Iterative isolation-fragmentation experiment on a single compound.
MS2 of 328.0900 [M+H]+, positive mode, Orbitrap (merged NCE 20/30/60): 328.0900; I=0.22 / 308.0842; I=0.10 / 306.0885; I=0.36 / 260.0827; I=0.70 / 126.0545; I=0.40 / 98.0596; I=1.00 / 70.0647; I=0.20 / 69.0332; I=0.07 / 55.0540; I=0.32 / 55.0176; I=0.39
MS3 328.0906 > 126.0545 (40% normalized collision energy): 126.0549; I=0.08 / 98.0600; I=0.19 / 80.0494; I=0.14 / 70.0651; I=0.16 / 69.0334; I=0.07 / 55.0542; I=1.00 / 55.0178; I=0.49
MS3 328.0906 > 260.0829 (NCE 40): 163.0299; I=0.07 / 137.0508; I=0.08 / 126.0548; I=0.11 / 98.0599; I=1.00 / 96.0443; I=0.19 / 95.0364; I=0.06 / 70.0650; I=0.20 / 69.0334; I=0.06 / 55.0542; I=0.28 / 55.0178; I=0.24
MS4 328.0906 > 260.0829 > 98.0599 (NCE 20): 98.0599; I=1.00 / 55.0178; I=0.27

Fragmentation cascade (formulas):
C14H13F3N3O3+ -(CH2F2O)-> C13H11FN3O2+ -(C8H3FN2O)-> C5H8NO+
FORMULA: C14H12F3N3O3
SMILES: O=C1CC(c2nc(-c3cc(OC(F)F)ccc3F)no2)CCN1
NAME: 4-{3-[5-(difluoromethoxy)-2-fluorophenyl]-1,2,4-oxadiazol-5-yl}piperidin-2-one
